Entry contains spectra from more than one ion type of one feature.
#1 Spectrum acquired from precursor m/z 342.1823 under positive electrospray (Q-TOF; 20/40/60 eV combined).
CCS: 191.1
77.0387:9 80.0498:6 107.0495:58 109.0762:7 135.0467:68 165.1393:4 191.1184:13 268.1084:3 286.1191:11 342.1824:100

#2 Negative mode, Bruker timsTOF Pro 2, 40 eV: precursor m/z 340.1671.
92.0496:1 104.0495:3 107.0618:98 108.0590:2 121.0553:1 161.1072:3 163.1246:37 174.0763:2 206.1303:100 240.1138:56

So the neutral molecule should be 341.1750 from 342.1823 as [M+H]+, 341.1744 from 340.1671 as [M-H]-.
1. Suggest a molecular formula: C19H23N3O3
2. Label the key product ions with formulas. from the [M+H]+ precursor, 286.1191 C15H16N3O3+; 191.1184 C11H15N2O+; 109.0762 C6H9N2+; 107.0495 C7H7O+; 77.0387 C6H5+
3. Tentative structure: CC(C)Cn1ncc(C(=O)NCc2ccc(C(=O)O)cc2)c1C1CC1
